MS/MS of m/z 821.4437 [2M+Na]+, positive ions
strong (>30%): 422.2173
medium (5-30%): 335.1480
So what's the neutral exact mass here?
399.2270
So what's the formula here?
C21H29N5O3
What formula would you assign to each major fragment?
422.2173 C21H29N5NaO3+, 335.1480 C17H20N4NaO2+
Hydrogen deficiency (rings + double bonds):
10
Which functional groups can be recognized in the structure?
amide, alcohol, urea, benzene ring, piperidine, pyrazole
Predicted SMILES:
Cc1nn(-c2ccccc2)cc1CNC(=O)N1CCCC(O)(CC(=O)N(C)C)C1
Instrument:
Bruker timsTOF Pro 2
Which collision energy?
60 eV
Collision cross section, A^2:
268.5
